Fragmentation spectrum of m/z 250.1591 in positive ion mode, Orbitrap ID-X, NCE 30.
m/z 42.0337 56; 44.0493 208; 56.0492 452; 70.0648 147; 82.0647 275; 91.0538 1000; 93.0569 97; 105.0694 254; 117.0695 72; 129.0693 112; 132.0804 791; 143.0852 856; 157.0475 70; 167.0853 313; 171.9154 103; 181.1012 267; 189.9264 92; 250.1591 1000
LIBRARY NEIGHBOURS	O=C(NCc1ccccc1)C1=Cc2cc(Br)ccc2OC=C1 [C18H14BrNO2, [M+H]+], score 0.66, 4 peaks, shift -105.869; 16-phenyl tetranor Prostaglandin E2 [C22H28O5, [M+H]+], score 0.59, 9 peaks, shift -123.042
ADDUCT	[M+H-H2O]+
CANDIDATE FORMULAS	C18H21NO (+0.3 ppm), C10H23ClFN5 (-0.8 ppm), C8H19F2N7O (+1.8 ppm), C10H25N3O3S (+2.7 ppm), C15H22FNO2 (-4.0 ppm)
FORMULA	C18H21NO
FRAGMENTS	181.1012 C14H13+, 167.0853 C13H11+, 143.0852 C11H11+, 132.0804 C9H10N+, 105.0694 C8H9+, 91.0538 C7H7+, 82.0647 C5H8N+, 56.0492 C3H6N+
SMILES	OC(c1ccccc1)(c1ccccc1)C1CCNCC1
NAME	Azacyclonol
